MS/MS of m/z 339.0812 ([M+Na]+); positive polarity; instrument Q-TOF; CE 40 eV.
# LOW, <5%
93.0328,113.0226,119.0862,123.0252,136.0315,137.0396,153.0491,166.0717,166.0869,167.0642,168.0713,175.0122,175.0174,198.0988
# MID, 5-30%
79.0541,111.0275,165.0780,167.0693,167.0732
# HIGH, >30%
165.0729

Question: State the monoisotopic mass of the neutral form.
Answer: 316.0915
Question: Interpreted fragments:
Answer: 165.0729 C10H13S+; 123.0252 C7H7S+; 111.0275 C6H7S+
Question: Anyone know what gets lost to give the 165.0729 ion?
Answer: C3H7N2NaO3S
Question: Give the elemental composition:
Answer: C13H20N2O3S2
Question: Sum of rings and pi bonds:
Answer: 5
Question: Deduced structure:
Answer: CNS(=O)(=O)CC(=O)NCc1cc2c(s1)CCCCC2
Question: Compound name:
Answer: N-({4H,5H,6H,7H,8H-cyclohepta[b]thiophen-2-yl}methyl)-2-(methylsulfamoyl)acetamide
